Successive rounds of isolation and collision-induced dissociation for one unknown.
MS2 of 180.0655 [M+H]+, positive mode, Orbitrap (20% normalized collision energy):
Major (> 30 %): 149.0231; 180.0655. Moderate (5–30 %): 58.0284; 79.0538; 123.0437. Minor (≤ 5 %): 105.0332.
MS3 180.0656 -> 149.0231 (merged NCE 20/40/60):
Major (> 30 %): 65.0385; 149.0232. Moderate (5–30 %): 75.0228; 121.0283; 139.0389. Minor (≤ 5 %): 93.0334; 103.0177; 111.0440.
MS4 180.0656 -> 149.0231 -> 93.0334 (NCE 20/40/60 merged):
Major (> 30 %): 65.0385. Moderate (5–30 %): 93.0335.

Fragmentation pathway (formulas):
C9H10NO3+ -(CH5N)-> C8H5O3+ -(C2O2)-> C6H5O+
Formula: C9H9NO3
Name: 3-(methylcarbamoyl)benzoic Acid
Smiles: CNC(=O)c1cccc(C(=O)O)c1
